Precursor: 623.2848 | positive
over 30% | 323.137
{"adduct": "[2M+Na]+", "formula": "C17H20N2O3", "fragments": "323.137 C17H20N2NaO3+", "instrument": "Bruker timsTOF Pro 2", "collision_energy": "20 eV", "ccs": "263.6"}
